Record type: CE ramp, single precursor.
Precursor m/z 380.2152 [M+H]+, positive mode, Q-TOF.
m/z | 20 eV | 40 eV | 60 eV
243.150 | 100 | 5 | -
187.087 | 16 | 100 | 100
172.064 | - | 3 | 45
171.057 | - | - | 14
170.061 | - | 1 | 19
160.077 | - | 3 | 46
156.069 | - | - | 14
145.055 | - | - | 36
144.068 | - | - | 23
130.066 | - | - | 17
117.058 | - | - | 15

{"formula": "C20H27F2N3O2", "smiles": "n1c(-c2cccc(OC)c2)c(CN2CCC(OC(F)F)C2)cn1C(C)(C)C"}
